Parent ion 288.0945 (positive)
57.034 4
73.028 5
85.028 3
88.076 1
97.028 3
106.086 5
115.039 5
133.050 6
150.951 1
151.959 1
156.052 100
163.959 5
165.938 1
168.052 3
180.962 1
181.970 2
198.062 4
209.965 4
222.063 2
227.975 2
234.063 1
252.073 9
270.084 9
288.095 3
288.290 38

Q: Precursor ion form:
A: [M+H]+
Q: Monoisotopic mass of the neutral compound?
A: 287.0866
Q: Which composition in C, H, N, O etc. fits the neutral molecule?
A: C9H13N5O6
Q: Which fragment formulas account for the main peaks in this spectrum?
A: 270.084 C9H12N5O5+; 252.073 C9H10N5O4+; 156.052 C4H6N5O2+
Q: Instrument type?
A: Orbitrap ID-X
Q: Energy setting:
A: NCE 20
